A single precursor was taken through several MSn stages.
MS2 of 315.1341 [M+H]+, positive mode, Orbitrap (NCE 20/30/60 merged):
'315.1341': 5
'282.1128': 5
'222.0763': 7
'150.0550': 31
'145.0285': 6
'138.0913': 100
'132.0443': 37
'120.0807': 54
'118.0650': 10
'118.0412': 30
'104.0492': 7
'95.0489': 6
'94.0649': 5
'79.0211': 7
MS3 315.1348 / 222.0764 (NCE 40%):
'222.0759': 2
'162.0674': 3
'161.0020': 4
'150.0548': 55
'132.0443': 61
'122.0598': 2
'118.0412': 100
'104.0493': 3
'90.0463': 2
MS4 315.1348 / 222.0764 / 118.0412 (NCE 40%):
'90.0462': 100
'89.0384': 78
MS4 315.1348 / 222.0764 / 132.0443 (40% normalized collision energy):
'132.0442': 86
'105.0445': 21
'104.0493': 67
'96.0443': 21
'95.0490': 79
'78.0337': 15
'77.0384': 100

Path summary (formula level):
C17H19N2O4+, minus C6H7N gives C11H12NO4+, minus C3H6NO3 gives C8H6O+
C17H19N2O4+, minus C6H7N gives C11H12NO4+, minus C3H6O3 gives C8H6NO+
Question: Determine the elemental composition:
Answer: C17H18N2O4
Question: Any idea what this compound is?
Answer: HPOB
Question: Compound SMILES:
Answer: O=C(NO)c1ccc(CC(=O)N(CCO)c2ccccc2)cc1
